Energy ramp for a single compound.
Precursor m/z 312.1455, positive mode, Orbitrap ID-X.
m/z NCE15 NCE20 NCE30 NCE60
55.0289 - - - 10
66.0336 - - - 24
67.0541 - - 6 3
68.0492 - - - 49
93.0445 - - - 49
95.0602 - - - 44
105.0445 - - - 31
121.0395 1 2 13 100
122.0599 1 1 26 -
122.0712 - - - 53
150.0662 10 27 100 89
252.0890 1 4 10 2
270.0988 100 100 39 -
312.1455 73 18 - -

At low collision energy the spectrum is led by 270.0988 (C13H12N5O2+); at high energy, 121.0395 (C6H5N2O+) takes over.
{"adduct": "[M+H]+", "fragments": "270.0988 C13H12N5O2+, 252.0890 C13H10N5O+, 150.0662 C7H8N3O+, 122.0712 C6H8N3+, 121.0395 C6H5N2O+, 105.0445 C6H5N2+, 95.0602 C5H7N2+, 93.0445 C5H5N2+", "formula": "C16H17N5O2", "smiles": "CC(C)n1nc(-c2ccco2)cc1NC(=O)Cc1cncnc1"}
